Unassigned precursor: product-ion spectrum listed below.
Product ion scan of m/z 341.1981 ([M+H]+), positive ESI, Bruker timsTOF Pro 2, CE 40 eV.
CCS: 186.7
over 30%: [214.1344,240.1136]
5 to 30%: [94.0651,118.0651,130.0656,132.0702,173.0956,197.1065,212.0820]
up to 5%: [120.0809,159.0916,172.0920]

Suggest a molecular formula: C19H24N4O2. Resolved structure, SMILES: Cc1c(C2CC2)nn(-c2ccccc2)c1NC(=O)NCC1(O)CCC1. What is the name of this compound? 1-(3-cyclopropyl-4-methyl-1-phenyl-1H-pyrazol-5-yl)-3-[(1-hydroxycyclobutyl)methyl]urea.
